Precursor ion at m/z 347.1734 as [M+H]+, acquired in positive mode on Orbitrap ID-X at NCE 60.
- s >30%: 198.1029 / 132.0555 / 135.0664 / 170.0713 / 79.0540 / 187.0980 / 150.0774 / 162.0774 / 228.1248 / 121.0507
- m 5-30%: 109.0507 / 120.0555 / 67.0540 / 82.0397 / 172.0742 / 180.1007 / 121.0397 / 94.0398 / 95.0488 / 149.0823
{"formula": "C18H18N8", "smiles": "Cc1nnc2c(N3CCC4CN(c5ccc(C#N)cn5)CC43)nccn12"}
